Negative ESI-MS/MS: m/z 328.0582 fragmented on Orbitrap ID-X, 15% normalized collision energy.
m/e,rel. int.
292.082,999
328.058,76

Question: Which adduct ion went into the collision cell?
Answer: [M+Cl]-
Question: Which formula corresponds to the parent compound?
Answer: C13H10F3N5
Question: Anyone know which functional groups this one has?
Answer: benzene ring, pyrazole, pyrimidine, trifluoromethyl
Question: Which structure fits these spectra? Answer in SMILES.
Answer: FC(F)(F)c1cccc(CNc2ncnc3[nH]ncc23)c1
